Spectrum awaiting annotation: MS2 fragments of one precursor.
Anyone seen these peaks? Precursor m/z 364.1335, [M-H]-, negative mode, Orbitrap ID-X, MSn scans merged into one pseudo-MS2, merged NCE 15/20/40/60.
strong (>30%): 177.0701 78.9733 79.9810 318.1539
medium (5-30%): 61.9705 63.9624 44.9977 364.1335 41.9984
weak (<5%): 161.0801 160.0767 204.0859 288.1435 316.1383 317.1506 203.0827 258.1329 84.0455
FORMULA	C17H23N3O4S
SMILES	Cc1oc2ccccc2c1CNC(=O)N1CCC(CS(N)(=O)=O)CC1
